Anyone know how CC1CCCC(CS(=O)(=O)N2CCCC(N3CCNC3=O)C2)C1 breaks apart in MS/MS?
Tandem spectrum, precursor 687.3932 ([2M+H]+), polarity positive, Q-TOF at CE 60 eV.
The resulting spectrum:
strong (>30%): 344.1993
medium (5-30%): 165.0936 170.1292 170.1333 216.0818
